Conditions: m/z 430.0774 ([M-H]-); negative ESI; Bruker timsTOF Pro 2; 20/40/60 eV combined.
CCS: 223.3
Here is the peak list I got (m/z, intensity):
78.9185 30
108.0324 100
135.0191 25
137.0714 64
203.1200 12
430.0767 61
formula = C20H22BrN3O3
smiles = CCn1cc(NC(=O)C(=O)NC2(c3ccc(Br)cc3)CCCC2)ccc1=O
